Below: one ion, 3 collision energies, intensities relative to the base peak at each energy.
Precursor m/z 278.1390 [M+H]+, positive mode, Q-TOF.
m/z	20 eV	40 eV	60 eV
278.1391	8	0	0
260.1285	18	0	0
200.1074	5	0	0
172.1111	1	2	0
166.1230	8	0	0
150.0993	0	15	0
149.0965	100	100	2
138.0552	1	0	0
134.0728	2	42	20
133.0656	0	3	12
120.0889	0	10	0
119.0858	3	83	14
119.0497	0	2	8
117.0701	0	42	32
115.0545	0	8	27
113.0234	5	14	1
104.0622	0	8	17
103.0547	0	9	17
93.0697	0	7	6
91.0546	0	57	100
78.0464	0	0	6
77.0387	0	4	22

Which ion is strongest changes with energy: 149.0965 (C10H13O+) at the low end, 91.0546 (C7H7+) at the high end.
Question: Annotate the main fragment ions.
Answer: 260.1285 C15H18NO3+, 149.0965 C10H13O+, 134.0728 C9H10O+, 133.0656 C9H9O+, 119.0858 C9H11+, 117.0701 C9H9+, 115.0545 C9H7+, 113.0234 C5H5O3+
Question: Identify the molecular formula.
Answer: C15H19NO4
Question: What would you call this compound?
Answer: 2-{[2-(2-methoxy-5-methylphenyl)ethyl]carbamoyl}cyclopropane-1-carboxylic acid
Question: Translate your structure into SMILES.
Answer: COc1ccc(C)cc1CCNC(=O)C1CC1C(=O)O
